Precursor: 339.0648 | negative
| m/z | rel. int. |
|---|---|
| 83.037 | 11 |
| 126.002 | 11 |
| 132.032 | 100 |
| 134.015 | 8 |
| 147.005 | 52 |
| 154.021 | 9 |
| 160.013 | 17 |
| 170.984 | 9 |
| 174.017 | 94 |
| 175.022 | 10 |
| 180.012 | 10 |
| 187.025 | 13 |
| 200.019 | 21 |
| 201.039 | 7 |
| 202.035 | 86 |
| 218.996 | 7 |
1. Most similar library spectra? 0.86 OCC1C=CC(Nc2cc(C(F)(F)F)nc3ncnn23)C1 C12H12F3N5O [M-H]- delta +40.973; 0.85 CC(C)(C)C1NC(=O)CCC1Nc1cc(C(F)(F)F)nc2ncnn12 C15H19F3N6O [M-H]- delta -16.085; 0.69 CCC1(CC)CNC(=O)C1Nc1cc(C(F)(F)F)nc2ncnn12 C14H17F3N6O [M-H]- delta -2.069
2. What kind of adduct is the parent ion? [M-H]-
3. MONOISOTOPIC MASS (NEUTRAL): 340.0718
4. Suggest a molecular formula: C13H11F3N6S
5. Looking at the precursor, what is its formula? C13H10F3N6S-
6. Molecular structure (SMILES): FC(F)(F)c1cc(NCc2csc(C3CC3)n2)n2ncnc2n1
7. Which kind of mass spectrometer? Bruker timsTOF Pro 2
8. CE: 60 eV
9. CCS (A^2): 177.5
